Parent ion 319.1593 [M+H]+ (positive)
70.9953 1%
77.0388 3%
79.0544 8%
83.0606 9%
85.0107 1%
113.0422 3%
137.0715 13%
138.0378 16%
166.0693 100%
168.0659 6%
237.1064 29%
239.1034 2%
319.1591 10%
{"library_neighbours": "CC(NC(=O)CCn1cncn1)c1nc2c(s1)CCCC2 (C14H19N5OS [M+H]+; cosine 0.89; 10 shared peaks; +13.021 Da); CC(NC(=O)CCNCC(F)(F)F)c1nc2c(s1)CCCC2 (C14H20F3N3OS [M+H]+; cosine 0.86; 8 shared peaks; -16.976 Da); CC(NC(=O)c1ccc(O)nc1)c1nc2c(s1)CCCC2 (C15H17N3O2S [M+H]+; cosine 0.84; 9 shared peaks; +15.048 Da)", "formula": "C16H22N4OS", "fragments": "237.1064 C12H17N2OS+, 166.0693 C9H12NS+, 138.0378 C7H8NS+, 137.0715 C7H9N2O+, 83.0606 C4H7N2+", "groups": "amide, pyrazole, thiazole", "smiles": "Cc1cnn(CCC(=O)NC(C)c2nc3c(s2)CCCC3)c1", "instrument": "Bruker timsTOF Pro 2", "collision_energy": "20/40/60 eV combined", "ccs": "173.4"}
